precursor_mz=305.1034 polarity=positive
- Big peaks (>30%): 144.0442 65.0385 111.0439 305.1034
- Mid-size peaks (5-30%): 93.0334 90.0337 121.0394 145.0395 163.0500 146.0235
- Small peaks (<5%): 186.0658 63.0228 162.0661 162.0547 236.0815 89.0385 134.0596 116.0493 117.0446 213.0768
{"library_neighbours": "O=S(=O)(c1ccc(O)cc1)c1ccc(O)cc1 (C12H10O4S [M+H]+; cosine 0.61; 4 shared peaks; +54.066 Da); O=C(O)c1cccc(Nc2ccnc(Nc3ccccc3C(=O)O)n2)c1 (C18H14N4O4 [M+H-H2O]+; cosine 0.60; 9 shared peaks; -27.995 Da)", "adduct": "[M+H-H2O]+", "neutral_mass": "322.1066", "candidate_formulas": "C16H22Cl2F2 (+0.1 ppm), C17H14N4O3 (+0.3 ppm), C13H18F3N2O2P (+2.8 ppm), C14H15FN4O4 (-3.2 ppm), C14H21ClF2N2S (-4.7 ppm); 31 CHNOPSFCl formulas within 5 ppm", "formula": "C17H14N4O3", "fragments": "93.0334 C6H5O+; 90.0337 C6H4N+; 65.0385 C5H5+", "groups": "carboxylic acid, phenol, aniline nitrogen, benzene ring, pyrimidine", "smiles": "O=C(O)c1ccccc1Nc1ccnc(Nc2cccc(O)c2)n1", "name": "4-anilinopyrimidine 8c", "instrument": "Orbitrap ID-X, MSn scans merged into one pseudo-MS2", "collision_energy": "merged NCE 20/40/60"}
